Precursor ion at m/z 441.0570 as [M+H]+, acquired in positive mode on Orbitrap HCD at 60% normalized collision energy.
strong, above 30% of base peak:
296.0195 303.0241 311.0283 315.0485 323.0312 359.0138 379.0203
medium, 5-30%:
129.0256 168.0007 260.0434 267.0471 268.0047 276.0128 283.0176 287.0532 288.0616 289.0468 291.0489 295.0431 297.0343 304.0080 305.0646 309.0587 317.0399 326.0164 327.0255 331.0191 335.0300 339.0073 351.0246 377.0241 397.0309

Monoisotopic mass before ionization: 440.0499
Elemental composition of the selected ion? C18H13ClF3N4O4+
Q: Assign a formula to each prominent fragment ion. 379.0203 C16H7ClF3N4O2+, 359.0138 C16H6ClF2N4O2+, 296.0195 C13H6ClF3N3+
Which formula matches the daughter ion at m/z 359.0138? C16H6ClF2N4O2+
Which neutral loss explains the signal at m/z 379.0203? C2H6O2
What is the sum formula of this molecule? C18H12ClF3N4O4
Anyone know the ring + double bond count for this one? 13
Superclass/class: Organoheterocyclic compounds > Quinolines and derivatives > Quinoline carboxylic acids
Substructures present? carboxylic acid; alcohol; aniline nitrogen; benzene ring; pyridine; aryl fluoride; aryl chloride
SMILES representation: c1(Cl)c(N2CC(O)C2)c(F)cc2c(=O)c(C(=O)O)cn(-c3nc(N)c(F)cc3F)c12
Compound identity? Delafloxacin
